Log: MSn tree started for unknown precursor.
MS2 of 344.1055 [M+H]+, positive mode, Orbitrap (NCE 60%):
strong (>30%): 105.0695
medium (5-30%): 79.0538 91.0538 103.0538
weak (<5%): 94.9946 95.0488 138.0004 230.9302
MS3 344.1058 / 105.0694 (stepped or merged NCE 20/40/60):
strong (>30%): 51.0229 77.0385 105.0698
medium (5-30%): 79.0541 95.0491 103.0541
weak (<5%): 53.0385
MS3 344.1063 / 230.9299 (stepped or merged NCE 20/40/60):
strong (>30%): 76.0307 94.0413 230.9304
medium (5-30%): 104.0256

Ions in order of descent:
C17H18N3O3S+, minus C9H9N3O3S gives C8H9+
Proposed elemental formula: C17H17N3O3S
In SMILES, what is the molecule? CCOC(=O)c1sc(C)c2c(=O)n(CCc3ccccc3)nnc12
